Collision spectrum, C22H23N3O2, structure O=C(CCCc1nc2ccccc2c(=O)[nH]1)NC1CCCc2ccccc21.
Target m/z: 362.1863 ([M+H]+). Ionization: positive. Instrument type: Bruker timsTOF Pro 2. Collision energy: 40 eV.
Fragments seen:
M/Z  int [%]  label
91.054  12  C7H7+
116.062  3  C9H8+
129.071  4  C10H9+
131.086  100  C10H11+
187.087  44  C11H11N2O+
215.083  46  C12H11N2O2+
CCS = 194.3
